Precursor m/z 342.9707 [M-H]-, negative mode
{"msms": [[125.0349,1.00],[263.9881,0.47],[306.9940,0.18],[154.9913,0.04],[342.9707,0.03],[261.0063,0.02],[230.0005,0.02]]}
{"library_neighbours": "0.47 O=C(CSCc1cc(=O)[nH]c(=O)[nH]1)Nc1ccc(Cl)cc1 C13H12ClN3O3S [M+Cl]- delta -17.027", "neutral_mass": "343.9789", "formula": "C13H10Cl2N2O3S", "smiles": "O=C(CSCc1cc(=O)[nH]c(=O)[nH]1)c1ccc(Cl)cc1Cl", "instrument": "Orbitrap ID-X", "collision_energy": "NCE 20"}
